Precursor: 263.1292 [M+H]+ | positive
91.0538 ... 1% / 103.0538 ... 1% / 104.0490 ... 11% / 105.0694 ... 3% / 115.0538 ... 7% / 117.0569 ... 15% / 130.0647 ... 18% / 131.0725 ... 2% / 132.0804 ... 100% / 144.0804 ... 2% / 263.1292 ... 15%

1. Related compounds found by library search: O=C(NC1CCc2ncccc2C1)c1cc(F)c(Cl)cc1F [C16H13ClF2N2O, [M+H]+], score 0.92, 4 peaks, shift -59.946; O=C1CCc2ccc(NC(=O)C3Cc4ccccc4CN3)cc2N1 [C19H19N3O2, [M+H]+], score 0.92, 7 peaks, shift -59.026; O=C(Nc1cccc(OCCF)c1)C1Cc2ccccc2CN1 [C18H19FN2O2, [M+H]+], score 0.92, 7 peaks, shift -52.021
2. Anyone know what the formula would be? C16H14N4
3. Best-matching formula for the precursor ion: C16H15N4+
4. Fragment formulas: 132.0804 C9H10N+; 130.0647 C9H8N+; 117.0569 C8H7N+
5. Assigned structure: c1ccc(C#N)nc1N1CCC=C(c2ccncc2)C1
6. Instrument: Orbitrap ID-X
7. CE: merged NCE 20/30/60
